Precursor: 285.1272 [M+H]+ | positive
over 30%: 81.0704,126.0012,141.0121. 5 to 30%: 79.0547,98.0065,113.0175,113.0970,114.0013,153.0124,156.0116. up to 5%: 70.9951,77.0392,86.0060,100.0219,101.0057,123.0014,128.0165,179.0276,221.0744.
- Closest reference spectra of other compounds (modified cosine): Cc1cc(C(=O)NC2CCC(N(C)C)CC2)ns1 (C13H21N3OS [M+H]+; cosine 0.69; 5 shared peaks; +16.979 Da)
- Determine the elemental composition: C13H20N2O3S
- Product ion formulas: 153.0124 C6H5N2OS+, 141.0121 C5H5N2OS+, 126.0012 C5H4NOS+, 81.0704 C6H9+, 79.0547 C6H7+
- Identify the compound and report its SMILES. c1nc(COC)c(C(=O)NC2CCCCC2OC)s1
- Which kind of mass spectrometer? Bruker timsTOF Pro 2
- Collision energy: 40 eV
- Collision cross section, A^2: 160.7
